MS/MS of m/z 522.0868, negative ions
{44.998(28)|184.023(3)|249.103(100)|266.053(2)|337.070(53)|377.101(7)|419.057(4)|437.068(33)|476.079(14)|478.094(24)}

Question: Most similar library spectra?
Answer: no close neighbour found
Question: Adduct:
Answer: [M+HCOO]-
Question: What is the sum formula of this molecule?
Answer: C21H15F4N5O2S
Question: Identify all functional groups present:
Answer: amide; lactam; aniline nitrogen; nitrile; benzene ring; pyridine; trifluoromethyl
Question: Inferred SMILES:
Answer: CNC(=O)c1ccc(N2C(=S)N(c3cnc(C#N)c(C(F)(F)F)c3)C(=O)C23CCC3)cc1F
Question: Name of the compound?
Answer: apalutamide
Question: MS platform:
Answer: Orbitrap ID-X
Question: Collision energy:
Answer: 20% (normalized)
